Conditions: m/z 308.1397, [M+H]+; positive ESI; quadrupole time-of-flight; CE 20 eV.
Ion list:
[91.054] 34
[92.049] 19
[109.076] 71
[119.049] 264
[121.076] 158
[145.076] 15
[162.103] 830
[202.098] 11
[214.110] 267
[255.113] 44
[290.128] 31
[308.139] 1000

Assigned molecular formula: C18H17N3O2
Putative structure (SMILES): C1(C(=O)N(CCC#N)Cc2ccccn2)Cc2ccccc2O1
